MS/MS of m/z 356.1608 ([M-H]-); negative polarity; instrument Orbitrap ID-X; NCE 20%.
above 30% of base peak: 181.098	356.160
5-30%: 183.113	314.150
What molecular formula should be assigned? C19H23N3O4. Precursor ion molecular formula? C19H22N3O4-. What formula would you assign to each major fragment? 314.150 C17H20N3O3-; 183.113 C9H15N2O2-; 181.098 C9H13N2O2-. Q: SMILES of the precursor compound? CC(=O)N1c2ccccc2C2(O)CC3C(=O)NC(CC(C)C)C(=O)N3C12. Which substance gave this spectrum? Protubonine A.
